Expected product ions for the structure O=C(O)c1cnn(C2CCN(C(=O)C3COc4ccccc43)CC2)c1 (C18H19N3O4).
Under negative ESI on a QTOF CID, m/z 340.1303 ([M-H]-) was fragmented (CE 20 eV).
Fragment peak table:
111.0198:9[C4H3N2O2-] 117.0348:2[C8H5O-] 145.0290:4[C9H5O2-] 147.0452:12[C9H7O2-] 150.1035:7[C8H12N3-] 194.0938:25[C9H12N3O2-] 228.1031:10[C14H14NO2-] 296.1414:67[C17H18N3O2-] 340.1312:100[C18H18N3O4-]
CCS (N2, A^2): 197.7
